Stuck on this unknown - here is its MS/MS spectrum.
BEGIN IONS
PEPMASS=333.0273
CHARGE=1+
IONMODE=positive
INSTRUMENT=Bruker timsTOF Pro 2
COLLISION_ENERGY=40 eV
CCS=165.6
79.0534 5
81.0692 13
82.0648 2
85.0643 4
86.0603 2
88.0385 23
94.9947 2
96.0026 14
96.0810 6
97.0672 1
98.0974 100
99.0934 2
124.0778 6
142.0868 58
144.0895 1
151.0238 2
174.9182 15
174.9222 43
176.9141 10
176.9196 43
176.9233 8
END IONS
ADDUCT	[M+H]+
NEUTRAL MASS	332.0194
PRECURSOR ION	C12H18BrN2O2S+
FRAGMENTS	174.9222 C5H4BrS+, 142.0868 C7H12NO2+, 98.0974 C6H12N+, 96.0810 C6H10N+, 96.0026 C5H4S+, 85.0643 C5H9O+, 81.0692 C6H9+, 79.0534 C6H7+
FORMULA	C12H17BrN2O2S
RDBE	5
GROUPS	alcohol, urea, thiophene, aryl bromide
SMILES	O=C(NCc1ccc(Br)s1)N1CCCC(O)CC1
NAME	N-[(5-bromothiophen-2-yl)methyl]-4-hydroxyazepane-1-carboxamide
